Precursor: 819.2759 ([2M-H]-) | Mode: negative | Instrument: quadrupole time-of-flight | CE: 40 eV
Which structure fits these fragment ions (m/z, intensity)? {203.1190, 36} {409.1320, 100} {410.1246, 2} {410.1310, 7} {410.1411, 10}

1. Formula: C21H22N4O3S
2. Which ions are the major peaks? 203.1190 C12H15N2O-
3. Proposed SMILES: COc1cccc2sc(NC(=O)N3CCC(C(=O)Nc4ccccc4)CC3)nc12
